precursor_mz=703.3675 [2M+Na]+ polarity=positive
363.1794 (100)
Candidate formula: C19H24N4O2. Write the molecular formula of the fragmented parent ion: C38H48N8NaO4+. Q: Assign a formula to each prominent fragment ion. 363.1794 C19H24N4NaO2+. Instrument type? Bruker timsTOF Pro 2. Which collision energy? stepped 20/40/60 eV. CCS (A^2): 268.6.
